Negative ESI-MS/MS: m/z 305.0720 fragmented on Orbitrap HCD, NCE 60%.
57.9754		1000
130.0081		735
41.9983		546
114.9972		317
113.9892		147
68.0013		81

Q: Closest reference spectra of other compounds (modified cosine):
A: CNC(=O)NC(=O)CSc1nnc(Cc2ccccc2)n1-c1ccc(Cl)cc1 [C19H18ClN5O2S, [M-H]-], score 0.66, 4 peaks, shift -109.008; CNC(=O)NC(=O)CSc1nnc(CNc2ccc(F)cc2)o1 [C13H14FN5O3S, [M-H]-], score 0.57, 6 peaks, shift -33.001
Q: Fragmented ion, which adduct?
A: [M-H]-
Q: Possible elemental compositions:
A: C12H22Cl2F2S (+1.8 ppm), C7H13F3N4O6 (+1.8 ppm), C13H14N4O3S (+2.0 ppm), C12H16ClFN2O4 (+3.3 ppm), C8H15ClN8OS (+4.8 ppm); 35 CHNOPSFCl formulas within 5 ppm
Q: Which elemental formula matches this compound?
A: C13H14N4O3S
Q: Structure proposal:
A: CNC(=O)NC(=O)CSc1nnc(Cc2ccccc2)o1
